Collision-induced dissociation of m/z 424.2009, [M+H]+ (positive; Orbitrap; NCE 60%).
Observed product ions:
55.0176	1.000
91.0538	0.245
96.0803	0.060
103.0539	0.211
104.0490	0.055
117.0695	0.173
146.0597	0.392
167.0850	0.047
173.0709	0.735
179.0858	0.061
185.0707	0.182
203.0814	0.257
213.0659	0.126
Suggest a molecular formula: C27H25N3O2. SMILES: O=C(Cn1cnc(-c2ccccc2)cc1=O)NCCC(c1ccccc1)c1ccccc1.
